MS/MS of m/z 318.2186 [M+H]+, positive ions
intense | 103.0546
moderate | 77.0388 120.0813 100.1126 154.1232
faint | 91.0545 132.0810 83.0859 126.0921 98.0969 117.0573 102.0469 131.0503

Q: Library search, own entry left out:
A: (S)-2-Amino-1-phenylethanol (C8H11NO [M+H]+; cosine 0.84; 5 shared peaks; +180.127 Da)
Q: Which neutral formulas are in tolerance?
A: C11H27N9S (+1.0 ppm), C18H27N3O2 (+3.1 ppm), C15H31N3O2S (-7.5 ppm), C11H24FN9O (+8.0 ppm); 13 CHNOPSFCl formulas within 10 ppm
Q: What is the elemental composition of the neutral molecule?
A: C18H27N3O2
Q: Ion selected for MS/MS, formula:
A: C18H28N3O2+
Q: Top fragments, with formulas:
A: 154.1232 C9H16NO+, 120.0813 C8H10N+, 103.0546 C8H7+, 100.1126 C6H14N+, 77.0388 C6H5+
Q: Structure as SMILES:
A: CC1CCCN(C(=O)CCNC(=O)C(C)(N)c2ccccc2)C1
Q: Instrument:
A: Bruker timsTOF Pro 2
Q: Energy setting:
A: 60 eV
Q: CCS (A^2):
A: 179.4
